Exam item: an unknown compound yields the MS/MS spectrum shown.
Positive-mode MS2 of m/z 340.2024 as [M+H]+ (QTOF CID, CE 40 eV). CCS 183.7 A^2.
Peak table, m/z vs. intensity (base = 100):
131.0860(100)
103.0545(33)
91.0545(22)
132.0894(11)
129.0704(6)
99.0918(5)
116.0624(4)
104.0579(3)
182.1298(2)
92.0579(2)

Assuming [M+H]+, what neutral mass results? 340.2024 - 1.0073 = 339.1951 Da.
Formula: C20H25N3O2, +1.3 ppm, RDBE 10 (one of 29 candidates at 10 ppm).
How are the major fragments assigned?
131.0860 C10H11+, loss of C10H15N3O2
129.0704 C10H9+, loss of C10H17N3O2
116.0624 C9H8+, loss of C11H18N3O2
103.0545 C8H7+, loss of C12H19N3O2
99.0918 C5H11N2+, loss of C15H15NO2
91.0545 C7H7+, loss of C13H19N3O2
Fragment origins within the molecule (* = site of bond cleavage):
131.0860 *C1(c2ccccc2)CCC1
129.0704 *C1(c2ccccc2)CCC1
99.0918 *CN1CCN(*)CC1
These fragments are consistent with 1-[(5-methyl-1,2-oxazol-3-yl)methyl]-4-(1-phenylcyclobutanecarbonyl)piperazine, C20H25N3O2 (C1CN(Cc2cc(C)on2)CCN1C(=O)C1(c2ccccc2)CCC1).
